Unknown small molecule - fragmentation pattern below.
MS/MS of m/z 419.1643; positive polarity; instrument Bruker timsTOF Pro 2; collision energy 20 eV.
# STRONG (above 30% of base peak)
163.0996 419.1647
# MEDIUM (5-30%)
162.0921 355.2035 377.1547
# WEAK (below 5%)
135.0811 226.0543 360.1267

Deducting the [M+H]+ adduct from the precursor gives 419.1643 - 1.0073 = 418.1570 Da.
Formula: C21H26N2O5S, +1.9 ppm, RDBE 10 (one of 171 candidates at 10 ppm).
Fragment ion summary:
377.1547 C19H25N2O4S+, loss of ketene (C2H2O)
163.0996 C10H13NO+, loss of C11H14NO4S
162.0921 C10H12NO+, loss of C11H15NO4S
Compound: N-(2-{3-[(2,2-dimethyl-3,4-dihydro-2H-1,4-benzoxazin-4-yl)sulfonyl]-4-methoxyphenyl}ethyl)acetamide. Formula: C21H26N2O5S. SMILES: COc1ccc(CCNC(C)=O)cc1S(=O)(=O)N1CC(C)(C)Oc2ccccc21.
